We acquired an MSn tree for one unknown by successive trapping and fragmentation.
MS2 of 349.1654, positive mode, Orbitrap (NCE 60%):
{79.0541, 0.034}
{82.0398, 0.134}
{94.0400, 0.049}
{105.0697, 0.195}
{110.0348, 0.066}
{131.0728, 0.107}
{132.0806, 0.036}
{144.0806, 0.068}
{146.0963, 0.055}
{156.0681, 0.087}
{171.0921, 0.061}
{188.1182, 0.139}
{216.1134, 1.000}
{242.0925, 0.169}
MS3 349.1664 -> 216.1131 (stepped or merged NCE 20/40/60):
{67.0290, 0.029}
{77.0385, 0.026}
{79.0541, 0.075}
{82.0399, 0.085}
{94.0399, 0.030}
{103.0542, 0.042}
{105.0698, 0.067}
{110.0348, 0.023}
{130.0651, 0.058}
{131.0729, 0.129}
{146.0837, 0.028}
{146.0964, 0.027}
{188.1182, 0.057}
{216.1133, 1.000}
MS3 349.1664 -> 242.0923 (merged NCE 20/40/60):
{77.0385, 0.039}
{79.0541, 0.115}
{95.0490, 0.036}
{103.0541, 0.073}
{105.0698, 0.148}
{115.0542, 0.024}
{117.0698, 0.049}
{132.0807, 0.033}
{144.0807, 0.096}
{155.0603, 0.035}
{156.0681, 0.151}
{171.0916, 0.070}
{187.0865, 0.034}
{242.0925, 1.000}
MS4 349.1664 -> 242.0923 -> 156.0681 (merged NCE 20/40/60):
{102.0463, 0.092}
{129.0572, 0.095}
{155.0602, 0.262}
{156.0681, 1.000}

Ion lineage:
C20H21N4O2+ -(C8H7NO)-> C12H14N3O+
C20H21N4O2+ -(C7H9N)-> C13H12N3O2+ -(C3H4NO2)-> C10H8N2+
Question: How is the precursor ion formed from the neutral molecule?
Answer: [M+H]+
Question: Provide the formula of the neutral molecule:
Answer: C20H20N4O2
Question: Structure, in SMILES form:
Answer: Cc1cccc(NC(=O)Nc2nccn(-c3cc(C)cc(C)c3)c2=O)c1
